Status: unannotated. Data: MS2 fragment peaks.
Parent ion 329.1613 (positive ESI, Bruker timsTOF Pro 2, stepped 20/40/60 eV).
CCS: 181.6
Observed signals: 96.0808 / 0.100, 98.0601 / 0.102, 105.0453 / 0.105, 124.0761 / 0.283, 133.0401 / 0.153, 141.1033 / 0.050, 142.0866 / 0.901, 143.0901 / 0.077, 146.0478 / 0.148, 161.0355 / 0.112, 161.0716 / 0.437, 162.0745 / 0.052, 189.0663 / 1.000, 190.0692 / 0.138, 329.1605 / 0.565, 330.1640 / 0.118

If [M+H]+ is correct, the neutral compound is 329.1613 - 1.0073 = 328.1540 Da.
Got 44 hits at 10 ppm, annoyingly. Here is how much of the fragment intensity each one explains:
C10H20N10OS -0.6 ppm, 66%
C17H20N4O3 +1.5 ppm, 90%
C12H21ClN8O +4.1 ppm, 66%
C11H21N8O2P +4.6 ppm, 91%
C10H17FN10O2 +6.2 ppm, 91%
Equal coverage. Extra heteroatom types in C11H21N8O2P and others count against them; C17H20N4O3 stands (+1.5 ppm, RDBE 10).
Main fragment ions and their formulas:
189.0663 C10H9N2O2+, loss of C7H12N2O
161.0716 C9H9N2O+, loss of C8H12N2O2
146.0478 C8H6N2O+, loss of C9H15N2O2
133.0401 C7H5N2O+, loss of C10H16N2O2
124.0761 C7H10NO+, loss of C10H11N3O2
Substructures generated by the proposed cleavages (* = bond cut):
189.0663 *C(=O)c1ccc2[nH]c(=O)n(CC)c2c1
161.0716 *c1ccc2[nH]c(=O)n(CC)c2c1
146.0478 *Cn1c(=O)[nH]c2ccc(*)cc21
133.0401 *c1ccc2[nH]c(=O)n(*)c2c1
Final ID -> CCn1c(=O)[nH]c2ccc(C(=O)N3CC(N4CCCC4=O)C3)cc21 | C17H20N4O3
